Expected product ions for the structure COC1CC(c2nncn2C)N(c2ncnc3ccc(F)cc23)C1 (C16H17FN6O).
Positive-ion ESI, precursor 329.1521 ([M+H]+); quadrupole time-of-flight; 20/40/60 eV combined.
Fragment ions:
> 110.072 11 = C5H8N3+,
> 134.072 13 = C7H8N3+,
> 147.036 8 = C8H4FN2+,
> 148.043 10 = C8H5FN2+,
> 149.051 8 = C8H6FN2+,
> 161.051 4 = C9H6FN2+,
> 166.098 6 = C8H12N3O+,
> 176.062 22 = C9H7FN3+,
> 178.054 9,
> 188.062 59 = C10H7FN3+,
> 193.078 6,
> 205.065 16,
> 214.078 16 = C12H9FN3+,
> 220.089 43 = C11H11FN3O+,
> 246.104 27 = C13H13FN3O+,
> 329.153 100 = C16H18FN6O+
